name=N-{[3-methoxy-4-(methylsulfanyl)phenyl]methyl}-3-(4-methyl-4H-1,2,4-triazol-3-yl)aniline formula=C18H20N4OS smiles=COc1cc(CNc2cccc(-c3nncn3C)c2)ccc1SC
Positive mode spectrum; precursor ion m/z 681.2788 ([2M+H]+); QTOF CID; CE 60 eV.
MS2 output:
big peaks, > 30 %: m/z 167.0532 [C9H11OS+], 341.1435 [C18H21N4OS+]
mid-size peaks, 5–30 %: m/z 174.0903, 187.0986 [C10H11N4+]
CCS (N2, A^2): 247.6
